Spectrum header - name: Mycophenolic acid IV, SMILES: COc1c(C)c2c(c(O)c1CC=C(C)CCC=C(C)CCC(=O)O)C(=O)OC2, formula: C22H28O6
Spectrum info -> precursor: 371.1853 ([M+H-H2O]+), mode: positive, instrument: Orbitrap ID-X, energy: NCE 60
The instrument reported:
WEAK (0-5%)	79.054 [C6H7+],93.070 [C7H9+]
MEDIUM (5-30%)	81.070 [C6H9+],91.054 [C7H7+],103.054 [C8H7+],107.086 [C8H11+],109.065 [C7H9O+],131.049 [C9H7O+],179.071 [C10H11O3+]
STRONG (30-100%)	159.044 [C10H7O2+],177.055 [C10H9O3+],207.066 [C11H11O4+]
